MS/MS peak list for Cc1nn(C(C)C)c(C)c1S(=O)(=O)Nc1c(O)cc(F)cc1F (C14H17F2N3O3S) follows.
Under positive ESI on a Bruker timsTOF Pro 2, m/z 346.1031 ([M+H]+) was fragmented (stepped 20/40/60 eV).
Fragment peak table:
over 30%:
96.069	138.116	161.038	203.085	304.057	346.104
5 to 30%:
95.061	97.076	123.092	143.028	145.034	159.023
CCS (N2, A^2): 172.0
